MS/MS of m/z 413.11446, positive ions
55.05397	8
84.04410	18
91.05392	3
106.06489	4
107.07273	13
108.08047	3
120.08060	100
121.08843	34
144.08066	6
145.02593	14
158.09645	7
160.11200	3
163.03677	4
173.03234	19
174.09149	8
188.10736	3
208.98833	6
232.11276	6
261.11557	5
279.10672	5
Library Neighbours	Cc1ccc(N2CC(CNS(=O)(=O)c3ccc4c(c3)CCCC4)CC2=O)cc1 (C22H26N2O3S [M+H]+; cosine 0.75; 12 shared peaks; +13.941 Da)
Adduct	[M+H]+
Neutral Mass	412.1068
Formula	C19H19F3N2O3S
Fragments	145.02593 C7H4F3+, 121.08843 C8H11N+, 120.08060 C8H10N+, 107.07273 C7H9N+, 84.04410 C4H6NO+
Smiles	c1cc(C)ccc1N1CC(CNS(=O)(=O)c2cccc(C(F)(F)F)c2)CC1=O
Instrument	Orbitrap ID-X
Collision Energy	60% (normalized)
